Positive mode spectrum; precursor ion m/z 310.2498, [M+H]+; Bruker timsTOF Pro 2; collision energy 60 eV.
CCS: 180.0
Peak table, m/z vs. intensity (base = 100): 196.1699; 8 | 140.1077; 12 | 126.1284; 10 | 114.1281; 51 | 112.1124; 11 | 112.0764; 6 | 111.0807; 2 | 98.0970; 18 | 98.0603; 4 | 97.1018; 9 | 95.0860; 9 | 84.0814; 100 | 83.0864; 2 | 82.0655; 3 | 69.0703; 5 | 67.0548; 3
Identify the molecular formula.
C17H31N3O2
Q: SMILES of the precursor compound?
CC1CCCN(C(=O)C2CCCN(C(=O)NC(C)C)C2)CC1
